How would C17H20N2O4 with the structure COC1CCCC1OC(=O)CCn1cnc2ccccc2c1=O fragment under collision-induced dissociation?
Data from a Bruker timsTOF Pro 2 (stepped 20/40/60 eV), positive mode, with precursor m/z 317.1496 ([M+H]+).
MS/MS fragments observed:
m/z 99.0808  154 | 130.0295  76 | 139.0761  67 | 147.0559  1000 | 201.0664  350 | 219.0771  563 | 317.1505  289
